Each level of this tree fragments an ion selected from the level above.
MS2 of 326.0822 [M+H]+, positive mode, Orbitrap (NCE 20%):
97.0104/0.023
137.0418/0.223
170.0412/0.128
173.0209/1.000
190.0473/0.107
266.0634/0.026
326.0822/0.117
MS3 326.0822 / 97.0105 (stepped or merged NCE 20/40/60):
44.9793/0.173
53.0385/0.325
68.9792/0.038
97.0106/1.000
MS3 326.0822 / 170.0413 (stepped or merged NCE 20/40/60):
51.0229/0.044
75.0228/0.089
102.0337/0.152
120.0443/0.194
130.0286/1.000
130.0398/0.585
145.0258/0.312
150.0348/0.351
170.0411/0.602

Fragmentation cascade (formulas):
C16H15F3NOS+, minus C11H10F3NO gives C5H5S+
C16H15F3NOS+, minus C8H9FS gives C8H6F2NO+
Write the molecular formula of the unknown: C16H14F3NOS. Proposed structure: O=C(NCC1(c2cccs2)CC1)c1ccccc1C(F)(F)F.
